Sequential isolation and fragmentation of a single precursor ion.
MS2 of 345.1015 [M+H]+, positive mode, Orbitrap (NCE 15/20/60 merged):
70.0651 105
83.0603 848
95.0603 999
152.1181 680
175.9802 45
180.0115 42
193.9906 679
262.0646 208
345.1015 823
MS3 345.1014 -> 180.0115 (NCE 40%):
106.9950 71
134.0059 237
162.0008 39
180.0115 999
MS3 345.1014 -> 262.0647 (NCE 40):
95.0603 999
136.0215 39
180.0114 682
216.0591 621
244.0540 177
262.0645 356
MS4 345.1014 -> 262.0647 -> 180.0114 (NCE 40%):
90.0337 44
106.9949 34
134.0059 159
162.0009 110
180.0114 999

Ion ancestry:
C16H17N4O3S+ -(C8H11N3O)-> C8H6NO2S+
formula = C16H16N4O3S
smiles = Cn1nccc1CN(C(=O)c1cc2scc(C(=O)O)c2[nH]1)C1CC1
